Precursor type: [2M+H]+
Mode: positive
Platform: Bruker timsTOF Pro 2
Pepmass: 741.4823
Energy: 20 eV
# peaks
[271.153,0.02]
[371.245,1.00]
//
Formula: C21H30N4O2
Fragments: 371.245 C21H31N4O2+
